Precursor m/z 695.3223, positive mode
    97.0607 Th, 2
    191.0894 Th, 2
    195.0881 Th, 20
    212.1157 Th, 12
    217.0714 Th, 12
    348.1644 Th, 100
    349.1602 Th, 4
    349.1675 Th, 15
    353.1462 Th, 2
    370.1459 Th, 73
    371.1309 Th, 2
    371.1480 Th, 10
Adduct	[2M+H]+
Formula	C14H20F3N5O2
Fragments	348.1644 C14H21F3N5O2+, 195.0881 C8H11N4O2+
Groups	amide, urea, pyrazole, trifluoromethyl
Smiles	CN(C)C(=O)Cn1ccc(NC(=O)NC(C)(C2CC2)C(F)(F)F)n1
Name	2-(3-{[(2-cyclopropyl-1,1,1-trifluoropropan-2-yl)carbamoyl]amino}-1H-pyrazol-1-yl)-N,N-dimethylacetamide
Instrument	Bruker timsTOF Pro 2
Collision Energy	20/40/60 eV combined
Ccs	245.6
